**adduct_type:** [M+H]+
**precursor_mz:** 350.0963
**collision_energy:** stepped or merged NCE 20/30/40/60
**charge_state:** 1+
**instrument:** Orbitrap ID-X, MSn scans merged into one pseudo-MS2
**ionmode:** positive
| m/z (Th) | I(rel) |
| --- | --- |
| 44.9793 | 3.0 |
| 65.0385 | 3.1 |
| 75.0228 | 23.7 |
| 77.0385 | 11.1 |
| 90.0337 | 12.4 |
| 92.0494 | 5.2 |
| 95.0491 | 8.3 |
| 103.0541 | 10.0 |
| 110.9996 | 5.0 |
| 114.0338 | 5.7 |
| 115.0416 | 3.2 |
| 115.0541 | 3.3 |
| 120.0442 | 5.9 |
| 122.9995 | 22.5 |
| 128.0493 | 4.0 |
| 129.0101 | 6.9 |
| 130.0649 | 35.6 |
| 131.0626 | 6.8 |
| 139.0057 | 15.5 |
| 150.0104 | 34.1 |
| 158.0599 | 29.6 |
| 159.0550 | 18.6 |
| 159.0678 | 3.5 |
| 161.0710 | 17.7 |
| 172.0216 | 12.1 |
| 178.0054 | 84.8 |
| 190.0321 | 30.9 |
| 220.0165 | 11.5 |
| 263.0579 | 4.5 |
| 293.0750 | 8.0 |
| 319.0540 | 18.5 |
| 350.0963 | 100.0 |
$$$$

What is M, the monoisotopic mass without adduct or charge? 349.0885
Formula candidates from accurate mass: C13H20ClF4NOS (0.0 ppm), C19H15N3O2S (+1.5 ppm), C11H19N5O4S2 (+3.4 ppm); 49 CHNOPSFCl formulas within 5 ppm
Formula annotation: C19H15N3O2S
Report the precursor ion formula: C19H16N3O2S+
Product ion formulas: 190.0321 C10H8NOS+; 158.0599 C10H8NO+; 130.0649 C9H8N+
Characteristic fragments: 77.0385 = phenyl
Calc. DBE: 14
Which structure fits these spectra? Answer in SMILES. Cn1c(SCc2cc(=O)[nH]c3ccccc23)nc2ccccc2c1=O
